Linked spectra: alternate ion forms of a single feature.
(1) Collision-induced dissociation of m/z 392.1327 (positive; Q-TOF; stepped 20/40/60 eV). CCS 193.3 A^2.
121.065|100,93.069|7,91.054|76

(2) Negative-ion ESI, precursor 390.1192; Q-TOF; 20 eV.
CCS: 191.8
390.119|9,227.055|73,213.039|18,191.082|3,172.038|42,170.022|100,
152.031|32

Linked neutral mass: 391.1254 from 392.1327 as [M+H]+; 391.1265 from 390.1192 as [M-H]-
Q: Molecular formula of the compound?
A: C18H16F3N5O2
Q: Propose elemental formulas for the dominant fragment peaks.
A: from the [M+H]+ precursor, 121.065 C8H9O+, 93.069 C7H9+, 91.054 C7H7+
Q: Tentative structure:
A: n1nn(CC(=O)NCc2ccccc2OC)nc1-c1cccc(C(F)(F)F)c1
Q: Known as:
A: N-[(2-methoxyphenyl)methyl]-2-{5-[3-(trifluoromethyl)phenyl]-2H-1,2,3,4-tetrazol-2-yl}acetamide
